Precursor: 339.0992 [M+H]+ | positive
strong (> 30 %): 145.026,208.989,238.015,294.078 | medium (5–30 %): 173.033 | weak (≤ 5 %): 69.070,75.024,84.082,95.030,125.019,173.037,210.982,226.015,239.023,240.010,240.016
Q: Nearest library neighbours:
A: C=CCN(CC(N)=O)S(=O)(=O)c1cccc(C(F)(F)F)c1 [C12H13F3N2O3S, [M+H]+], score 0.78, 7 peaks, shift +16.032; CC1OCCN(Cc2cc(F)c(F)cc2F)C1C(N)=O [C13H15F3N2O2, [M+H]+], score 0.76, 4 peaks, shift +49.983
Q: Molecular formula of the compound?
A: C13H17F3N2O3S
Q: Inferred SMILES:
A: CCC(C)C(NS(=O)(=O)c1cccc(C(F)(F)F)c1)C(N)=O
Q: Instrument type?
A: Bruker timsTOF Pro 2
Q: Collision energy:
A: stepped 20/40/60 eV
Q: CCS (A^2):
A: 171.8
